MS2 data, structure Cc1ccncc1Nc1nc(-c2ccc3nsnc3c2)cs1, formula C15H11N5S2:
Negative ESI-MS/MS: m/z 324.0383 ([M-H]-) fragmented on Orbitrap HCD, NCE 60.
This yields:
|m/e|RA|
|---:|---:|
|57.9752|65|
|132.0564|1000|
|148.0096|28|
|192.9898|41|
|230.9806|137|
|231.9883|172|
|290.0513|23|
